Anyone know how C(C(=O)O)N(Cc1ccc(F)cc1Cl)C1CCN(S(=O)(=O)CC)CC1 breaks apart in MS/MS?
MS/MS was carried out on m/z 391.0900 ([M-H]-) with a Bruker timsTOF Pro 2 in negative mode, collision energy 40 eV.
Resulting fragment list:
s >30% at m/z 93.001 [C2H5O2S-] 143.007 [C7H5ClF-].
m 5-30% at m/z 108.011 148.043 [C5H10NO2S-] 176.075 [C7H14NO2S-] 190.103 [C12H13FN-] 270.070.
w <5% at m/z 63.964 [O2S-].
